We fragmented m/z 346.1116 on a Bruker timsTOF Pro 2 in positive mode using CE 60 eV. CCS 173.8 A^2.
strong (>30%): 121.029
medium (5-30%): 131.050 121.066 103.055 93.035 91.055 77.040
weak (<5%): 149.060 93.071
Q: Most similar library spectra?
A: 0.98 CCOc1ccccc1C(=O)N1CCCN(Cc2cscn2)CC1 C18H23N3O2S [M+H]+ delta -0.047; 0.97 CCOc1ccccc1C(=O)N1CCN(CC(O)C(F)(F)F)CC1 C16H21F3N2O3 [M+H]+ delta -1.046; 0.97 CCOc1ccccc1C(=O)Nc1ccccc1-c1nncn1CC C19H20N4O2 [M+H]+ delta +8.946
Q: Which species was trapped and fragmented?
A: [M+H]+
Q: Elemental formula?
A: C18H19NO4S
Q: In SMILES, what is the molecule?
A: CCOc1ccccc1C(=O)N1CCS(=O)(=O)c2ccccc2C1
